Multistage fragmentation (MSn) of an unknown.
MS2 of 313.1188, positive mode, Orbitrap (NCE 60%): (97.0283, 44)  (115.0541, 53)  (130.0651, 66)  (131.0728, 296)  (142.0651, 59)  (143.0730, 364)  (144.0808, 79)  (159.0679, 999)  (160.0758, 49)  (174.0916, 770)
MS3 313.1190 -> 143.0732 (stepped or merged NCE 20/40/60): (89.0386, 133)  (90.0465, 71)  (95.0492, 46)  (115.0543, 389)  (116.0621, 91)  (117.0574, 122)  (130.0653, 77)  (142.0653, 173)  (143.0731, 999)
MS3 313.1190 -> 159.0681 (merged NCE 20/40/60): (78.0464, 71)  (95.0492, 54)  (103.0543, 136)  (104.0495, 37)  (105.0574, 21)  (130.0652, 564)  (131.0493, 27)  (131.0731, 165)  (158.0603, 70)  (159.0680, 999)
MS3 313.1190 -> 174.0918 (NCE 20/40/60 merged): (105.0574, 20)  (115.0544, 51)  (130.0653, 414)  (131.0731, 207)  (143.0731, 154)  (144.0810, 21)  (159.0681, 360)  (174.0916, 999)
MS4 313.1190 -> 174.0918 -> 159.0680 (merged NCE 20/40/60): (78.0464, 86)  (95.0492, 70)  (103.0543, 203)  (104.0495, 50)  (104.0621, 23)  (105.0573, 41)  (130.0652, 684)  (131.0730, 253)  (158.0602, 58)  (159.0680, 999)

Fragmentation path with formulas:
C17H17N2O4+ -(C7H8NO4)-> C10H9N+
C17H17N2O4+ -(C7H8NO3)-> C10H9NO+
C17H17N2O4+ -(C6H5NO3)-> C11H12NO+ -(CH3)-> C10H9NO+
Adduct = [M+H]+
Formula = C17H16N2O4
Class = Indoles and derivatives / Indoles
Smiles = COc1ccc2[nH]cc(CCNC(=O)c3cc(=O)cco3)c2c1
Name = Piromelatine
